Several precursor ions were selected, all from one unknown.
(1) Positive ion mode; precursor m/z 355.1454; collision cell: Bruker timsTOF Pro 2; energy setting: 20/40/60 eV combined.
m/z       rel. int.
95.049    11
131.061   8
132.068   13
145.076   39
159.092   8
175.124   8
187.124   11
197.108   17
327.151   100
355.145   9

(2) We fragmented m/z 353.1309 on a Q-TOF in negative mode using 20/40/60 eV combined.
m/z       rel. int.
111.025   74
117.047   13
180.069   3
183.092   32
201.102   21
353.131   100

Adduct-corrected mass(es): 354.1381 from 355.1454 as [M+H]+, 354.1382 from 353.1309 as [M-H]-.
Question: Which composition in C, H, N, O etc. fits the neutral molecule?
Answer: C20H19FN2O3
Question: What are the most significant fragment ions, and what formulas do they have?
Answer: from the [M+H]+ precursor, 327.151 C19H20FN2O2+, 197.108 C13H13N2+, 145.076 C9H9N2+, 132.068 C8H8N2+, 95.049 C6H7O+
Question: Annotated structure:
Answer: O=C(COc1ccccc1F)N1c2ccccc2NC(=O)C12CCCC2
